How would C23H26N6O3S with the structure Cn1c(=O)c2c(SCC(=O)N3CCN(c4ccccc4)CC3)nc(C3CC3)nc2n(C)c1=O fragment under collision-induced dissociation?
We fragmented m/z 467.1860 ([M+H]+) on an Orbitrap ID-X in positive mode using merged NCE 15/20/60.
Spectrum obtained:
strong (>30%): 305.0702 277.0751
medium (5-30%): 281.0703 262.0517 467.1857 220.0538
